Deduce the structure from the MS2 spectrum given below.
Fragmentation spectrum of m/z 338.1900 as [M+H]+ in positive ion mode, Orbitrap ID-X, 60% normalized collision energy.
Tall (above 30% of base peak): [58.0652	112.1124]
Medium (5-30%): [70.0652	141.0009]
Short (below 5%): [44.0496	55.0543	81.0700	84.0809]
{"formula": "C17H27N3O2S", "smiles": "CN1CCCCC1CN1CCN(C(=O)c2sccc2OC)CC1"}
